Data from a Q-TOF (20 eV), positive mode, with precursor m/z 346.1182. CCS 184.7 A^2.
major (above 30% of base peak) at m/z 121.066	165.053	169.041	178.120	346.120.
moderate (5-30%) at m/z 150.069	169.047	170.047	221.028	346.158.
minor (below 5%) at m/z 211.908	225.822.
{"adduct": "[M+Na]+", "neutral_mass": "323.1288", "formula": "C17H22ClNO3", "fragments": "178.120 C9H17NNaO+; 165.053 C7H10NaO3+; 121.066 C8H9O+", "smiles": "CC1CN(C(=O)CC(C)(C)CC(=O)O)Cc2c(Cl)cccc21", "name": "5-(8-chloro-4-methyl-1,2,3,4-tetrahydroisoquinolin-2-yl)-3,3-dimethyl-5-oxopentanoic acid"}
